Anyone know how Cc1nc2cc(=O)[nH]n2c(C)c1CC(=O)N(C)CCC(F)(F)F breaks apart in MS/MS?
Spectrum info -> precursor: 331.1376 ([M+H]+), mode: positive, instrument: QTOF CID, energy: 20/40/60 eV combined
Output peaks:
331.138[100] C14H18F3N4O2+
204.077[12] C10H10N3O2+
176.083[63]
149.095[10]
148.087[7] C8H10N3+
122.084[6]
121.076[7]
107.061[2]
94.065[5]
92.050[2]
CCS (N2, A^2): 171.8
